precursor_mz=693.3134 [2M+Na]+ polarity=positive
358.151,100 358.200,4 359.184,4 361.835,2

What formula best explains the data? C20H21N3O2
Instrument: Bruker timsTOF Pro 2
Energy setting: 20 eV
Collision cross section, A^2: 261.6
